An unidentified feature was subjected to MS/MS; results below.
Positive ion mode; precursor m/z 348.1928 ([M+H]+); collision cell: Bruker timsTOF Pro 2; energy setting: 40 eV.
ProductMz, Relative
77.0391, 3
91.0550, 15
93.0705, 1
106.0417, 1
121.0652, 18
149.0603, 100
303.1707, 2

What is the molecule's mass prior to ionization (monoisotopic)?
347.1845
Annotated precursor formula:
C18H26N3O4+
Annotate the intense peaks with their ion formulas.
149.0603 C9H9O2+; 121.0652 C8H9O+; 91.0550 C7H7+
Annotation, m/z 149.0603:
C9H9O2+
Precursor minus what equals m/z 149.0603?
C9H17N3O2
Substructure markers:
77.0391 = phenyl
Composition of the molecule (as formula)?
C18H25N3O4
Index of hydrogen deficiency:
8
Present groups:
amide; methoxy; tertiary amine; benzene ring; piperazine
What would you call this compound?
3-[4-(3-methoxy-4-methylbenzoyl)piperazin-1-yl]oxolane-3-carboxamide
Please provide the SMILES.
COc1cc(C(=O)N2CCN(C3(C(N)=O)CCOC3)CC2)ccc1C
